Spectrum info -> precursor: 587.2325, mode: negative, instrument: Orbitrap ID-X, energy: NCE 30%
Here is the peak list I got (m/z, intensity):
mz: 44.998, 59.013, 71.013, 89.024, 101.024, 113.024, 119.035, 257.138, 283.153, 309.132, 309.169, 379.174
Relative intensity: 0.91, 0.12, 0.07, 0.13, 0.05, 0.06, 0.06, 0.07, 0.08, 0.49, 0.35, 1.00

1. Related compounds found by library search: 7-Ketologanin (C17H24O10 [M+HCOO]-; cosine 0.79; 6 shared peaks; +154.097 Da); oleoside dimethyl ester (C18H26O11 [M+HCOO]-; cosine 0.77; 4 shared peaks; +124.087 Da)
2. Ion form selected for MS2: [M+HCOO]-
3. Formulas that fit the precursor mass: C23H41ClF2N4O2S2 (+2.8 ppm), C23H35FN6O6S (+3.7 ppm), C26H38O12 (-3.7 ppm); 201 CHNOPSFCl formulas within 5 ppm
4. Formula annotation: C26H38O12
5. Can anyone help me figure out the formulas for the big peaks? 379.174 C20H27O7-; 309.132 C16H21O6-; 44.998 CHO2-
6. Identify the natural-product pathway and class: Terpenoids / Monoterpenoids / Secoiridoid monoterpenoids
7. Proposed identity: Jasminin
8. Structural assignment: CC=C1C(OC2OC(CO)C(O)C(O)C2O)OC=C2C(=O)OC3CC(C(C)CO)C(COC(=O)CC21)C3C
9. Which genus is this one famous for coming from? Jasminum
